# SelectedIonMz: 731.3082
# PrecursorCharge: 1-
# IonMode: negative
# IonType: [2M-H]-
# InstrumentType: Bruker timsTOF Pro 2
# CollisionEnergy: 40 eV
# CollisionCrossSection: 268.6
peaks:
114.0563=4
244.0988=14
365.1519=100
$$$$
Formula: C21H22N2O4
Smiles: O=C(CC(NC(=O)c1ccccc1)c1ccccc1)NCC1(C(=O)O)CC1
